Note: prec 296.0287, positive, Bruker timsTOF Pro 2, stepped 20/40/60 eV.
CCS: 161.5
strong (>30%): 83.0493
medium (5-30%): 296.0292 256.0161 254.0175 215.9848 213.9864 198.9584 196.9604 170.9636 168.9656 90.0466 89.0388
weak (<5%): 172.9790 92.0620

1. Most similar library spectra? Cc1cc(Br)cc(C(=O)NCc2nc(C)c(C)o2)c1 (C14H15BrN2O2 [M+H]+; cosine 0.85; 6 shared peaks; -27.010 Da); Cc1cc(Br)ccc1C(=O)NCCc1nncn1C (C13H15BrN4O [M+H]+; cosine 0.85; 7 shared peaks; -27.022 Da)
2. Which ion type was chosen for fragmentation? [M+H-NH3]+
3. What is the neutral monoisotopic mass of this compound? 312.0473
4. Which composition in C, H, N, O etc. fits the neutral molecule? C13H17BrN2O2
5. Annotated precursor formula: C13H15BrNO2+
6. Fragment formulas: 254.0175 C11H13BrNO+, 213.9864 C8H9BrNO+, 196.9604 C8H6BrO+, 168.9656 C7H6Br+, 90.0466 C7H6+, 89.0388 C7H5+, 83.0493 C5H7O+
7. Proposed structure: Cc1cc(Br)cc(C(=O)NC(C)(C)CC(N)=O)c1
